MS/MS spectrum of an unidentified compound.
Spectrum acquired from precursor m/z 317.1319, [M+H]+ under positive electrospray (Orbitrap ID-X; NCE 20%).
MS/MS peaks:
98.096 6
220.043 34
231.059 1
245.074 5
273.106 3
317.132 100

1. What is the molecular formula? C17H20N2O2S
2. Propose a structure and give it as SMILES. Cc1ccccc1-c1nc(C(=O)N2CCOCC(C)C2)cs1
